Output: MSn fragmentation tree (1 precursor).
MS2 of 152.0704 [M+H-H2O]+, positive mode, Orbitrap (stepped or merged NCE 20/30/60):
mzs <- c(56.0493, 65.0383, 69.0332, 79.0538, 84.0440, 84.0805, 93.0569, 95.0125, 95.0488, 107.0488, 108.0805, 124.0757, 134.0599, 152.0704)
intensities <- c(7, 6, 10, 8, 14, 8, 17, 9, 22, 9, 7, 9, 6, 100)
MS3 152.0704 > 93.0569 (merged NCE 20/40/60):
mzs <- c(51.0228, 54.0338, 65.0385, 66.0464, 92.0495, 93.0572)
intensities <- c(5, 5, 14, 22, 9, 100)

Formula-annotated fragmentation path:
C8H10NO2+ -(C2H3O2)-> C6H7N+
formula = C8H11NO3
smiles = C(=O)(NC1CC1)C1(C(=O)O)CC1
